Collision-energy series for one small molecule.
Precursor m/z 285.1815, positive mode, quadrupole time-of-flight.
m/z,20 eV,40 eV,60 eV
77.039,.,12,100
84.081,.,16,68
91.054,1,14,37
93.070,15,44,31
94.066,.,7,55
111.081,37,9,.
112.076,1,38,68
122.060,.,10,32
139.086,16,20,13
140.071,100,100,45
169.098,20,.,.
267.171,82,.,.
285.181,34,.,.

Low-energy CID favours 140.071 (C7H10NO2+), whereas high-energy CID favours 77.039 (C6H5+).
adduct	[M+H]+
fragments	267.171 C14H23N2O3+; 169.098 C8H13N2O2+; 140.071 C7H10NO2+; 139.086 C7H11N2O+; 122.060 C7H8NO+; 112.076 C6H10NO+; 111.081 C7H11O+; 94.066 C6H8N+
formula	C14H24N2O4
smiles	CC(C)CC(CNC(=O)C1CCN(C)C(=O)C1)C(=O)O
